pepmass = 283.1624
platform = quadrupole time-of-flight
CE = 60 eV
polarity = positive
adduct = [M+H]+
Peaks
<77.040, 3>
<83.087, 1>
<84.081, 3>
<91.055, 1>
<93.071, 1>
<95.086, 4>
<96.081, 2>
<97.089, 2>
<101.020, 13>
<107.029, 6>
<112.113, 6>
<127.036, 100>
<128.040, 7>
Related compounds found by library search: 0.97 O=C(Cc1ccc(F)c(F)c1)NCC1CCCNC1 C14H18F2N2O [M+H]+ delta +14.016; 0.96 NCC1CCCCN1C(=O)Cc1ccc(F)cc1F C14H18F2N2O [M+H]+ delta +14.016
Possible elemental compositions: C15H20F2N2O (+2.7 ppm), C14H25ClF2O (-3.8 ppm), C12H27ClN2OS (+6.6 ppm); 17 CHNOPSFCl formulas within 10 ppm
So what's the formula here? C15H20F2N2O
Major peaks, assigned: 127.036 C7H5F2+, 112.113 C7H14N+, 107.029 C7H4F+
Double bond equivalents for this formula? 6
Proposed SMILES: CC1CCCN(C(=O)Cc2ccc(F)c(F)c2)C1CN
